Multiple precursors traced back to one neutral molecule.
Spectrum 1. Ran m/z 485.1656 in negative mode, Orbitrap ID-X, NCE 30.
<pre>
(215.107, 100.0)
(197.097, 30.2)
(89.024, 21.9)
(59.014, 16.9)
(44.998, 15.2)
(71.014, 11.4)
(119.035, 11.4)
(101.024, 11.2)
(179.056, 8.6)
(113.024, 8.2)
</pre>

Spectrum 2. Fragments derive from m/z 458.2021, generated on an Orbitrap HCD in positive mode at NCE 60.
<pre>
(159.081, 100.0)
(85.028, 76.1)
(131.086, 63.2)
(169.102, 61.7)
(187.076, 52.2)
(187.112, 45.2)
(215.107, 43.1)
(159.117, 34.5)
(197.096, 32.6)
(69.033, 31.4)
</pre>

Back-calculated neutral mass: 440.1674 from 485.1656 as [M+HCOO]-, 440.1683 from 458.2021 as [M+NH4]+.
Identify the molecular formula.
C21H28O10
Main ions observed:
from the [M+NH4]+ precursor, 187.076 C12H11O2+, 169.102 C13H13+, 159.081 C11H11O+, 131.086 C10H11+, 85.028 C4H5O2+
Into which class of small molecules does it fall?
Organooxygen compounds / Carbohydrates and carbohydrate conjugates
What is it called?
Cichorioside B
Propose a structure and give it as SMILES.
CC1=C2C(=O)C=C(COC3OC(CO)C(O)C(O)C3O)C2C2OC(=O)C(C)C2C(O)C1
Producer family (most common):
Asteraceae
